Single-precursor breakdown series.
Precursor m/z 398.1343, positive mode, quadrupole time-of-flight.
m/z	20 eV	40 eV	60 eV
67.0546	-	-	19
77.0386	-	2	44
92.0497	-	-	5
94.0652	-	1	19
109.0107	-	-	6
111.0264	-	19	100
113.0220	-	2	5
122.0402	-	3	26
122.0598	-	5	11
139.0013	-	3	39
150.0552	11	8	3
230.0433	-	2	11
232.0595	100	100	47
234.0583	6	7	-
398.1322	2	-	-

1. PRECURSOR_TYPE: [M+H]+
2. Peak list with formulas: 232.0595 C13H11FNS+; 230.0433 C13H9FNS+; 150.0552 C8H8NO2+; 122.0598 C7H8NO+; 94.0652 C6H8N+; 77.0386 C6H5+
3. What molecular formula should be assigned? C21H20FN3O2S
4. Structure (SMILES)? Cc1ccn(CC(=O)NC2CCCc3nc(-c4ccc(F)cc4)sc32)c(=O)c1
